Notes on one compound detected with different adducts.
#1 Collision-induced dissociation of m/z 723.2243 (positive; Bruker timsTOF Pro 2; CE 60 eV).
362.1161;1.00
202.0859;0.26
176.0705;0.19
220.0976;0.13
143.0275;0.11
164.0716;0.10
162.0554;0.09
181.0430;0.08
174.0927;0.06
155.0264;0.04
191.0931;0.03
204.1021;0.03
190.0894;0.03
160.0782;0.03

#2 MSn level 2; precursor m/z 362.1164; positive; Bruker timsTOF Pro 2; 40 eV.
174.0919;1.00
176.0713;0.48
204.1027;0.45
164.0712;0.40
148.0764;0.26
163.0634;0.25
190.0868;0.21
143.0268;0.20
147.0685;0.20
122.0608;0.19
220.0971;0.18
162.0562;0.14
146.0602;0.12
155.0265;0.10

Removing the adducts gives 361.1085 from 723.2243 as [2M+H]+; 361.1091 from 362.1164 as [M+H]+.
FORMULA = C19H20ClNO4
FRAGMENTS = from the [2M+H]+ precursor, 362.1161 C19H21ClNO4+, 220.0976 C12H14NO3+, 202.0859 C12H12NO2+, 176.0705 C10H10NO2+, 143.0275 C7H8ClO+
SMILES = Cc1ccc(Cl)c(OCC(O)COc2ccc3c(c2)CCC(=O)N3)c1
